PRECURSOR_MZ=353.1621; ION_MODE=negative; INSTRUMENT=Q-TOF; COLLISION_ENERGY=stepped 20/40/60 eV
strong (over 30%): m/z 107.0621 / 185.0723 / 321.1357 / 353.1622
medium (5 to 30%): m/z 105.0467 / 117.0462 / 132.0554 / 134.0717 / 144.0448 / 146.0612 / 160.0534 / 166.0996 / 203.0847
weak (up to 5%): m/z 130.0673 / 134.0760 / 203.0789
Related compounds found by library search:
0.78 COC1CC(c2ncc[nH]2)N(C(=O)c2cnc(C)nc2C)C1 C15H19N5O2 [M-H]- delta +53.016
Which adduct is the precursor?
[M-H]-
Which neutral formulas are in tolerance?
C19H22N4O3 (+0.5 ppm), C17H19FN8 (-6.5 ppm), C15H28ClFN2O4 (-7.9 ppm), C14H28F2N4S2 (-8.4 ppm); 53 CHNOPSFCl formulas within 10 ppm
Formula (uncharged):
C19H22N4O3
Peak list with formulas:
321.1357 C18H17N4O2-, 185.0723 C11H9N2O-, 146.0612 C9H8NO-, 144.0448 C9H6NO-, 134.0717 C7H8N3-, 117.0462 C7H5N2-, 107.0621 C6H7N2-, 105.0467 C6H5N2-
Give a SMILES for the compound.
COC1CC(c2ncc[nH]2)N(C(=O)CN2C(=O)CCc3ccccc32)C1
